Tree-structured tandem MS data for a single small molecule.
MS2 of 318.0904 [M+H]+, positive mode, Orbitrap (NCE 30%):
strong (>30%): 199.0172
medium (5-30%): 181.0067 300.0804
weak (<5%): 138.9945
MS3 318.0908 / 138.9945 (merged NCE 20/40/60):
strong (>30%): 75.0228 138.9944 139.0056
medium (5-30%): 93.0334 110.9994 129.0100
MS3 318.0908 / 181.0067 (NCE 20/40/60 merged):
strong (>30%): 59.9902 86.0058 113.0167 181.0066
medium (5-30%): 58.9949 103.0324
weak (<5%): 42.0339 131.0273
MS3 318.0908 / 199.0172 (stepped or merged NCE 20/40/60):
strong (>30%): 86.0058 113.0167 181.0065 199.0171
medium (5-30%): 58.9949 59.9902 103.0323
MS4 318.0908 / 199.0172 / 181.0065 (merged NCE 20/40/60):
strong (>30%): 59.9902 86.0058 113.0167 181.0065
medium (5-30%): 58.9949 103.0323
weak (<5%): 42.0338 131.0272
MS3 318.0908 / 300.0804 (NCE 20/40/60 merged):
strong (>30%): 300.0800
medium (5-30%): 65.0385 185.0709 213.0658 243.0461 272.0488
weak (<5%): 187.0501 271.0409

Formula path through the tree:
C15H16N3O3S+, minus C8H11NO gives C7H5N2O2S+
C15H16N3O3S+, minus H2O gives C15H14N3O2S+
Formula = C15H15N3O3S
Smiles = CCOc1ccc(NC(=O)c2cnc3n(c2=O)CCS3)cc1
